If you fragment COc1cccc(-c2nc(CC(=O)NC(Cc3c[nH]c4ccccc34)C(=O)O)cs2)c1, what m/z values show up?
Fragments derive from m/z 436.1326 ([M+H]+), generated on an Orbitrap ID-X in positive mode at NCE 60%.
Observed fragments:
>30%: 204.0472 / 70.9946. 5-30%: 159.0911 / 146.0595 / 134.0596 / 132.0803 / 232.0422 / 170.0596.
